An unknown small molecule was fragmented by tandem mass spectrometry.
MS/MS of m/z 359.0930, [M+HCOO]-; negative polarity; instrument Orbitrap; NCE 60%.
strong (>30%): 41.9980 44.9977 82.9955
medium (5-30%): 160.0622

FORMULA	C14H14N6OS
SMILES	O=C(NCCNc1ccc(-n2cccn2)nn1)c1cccs1
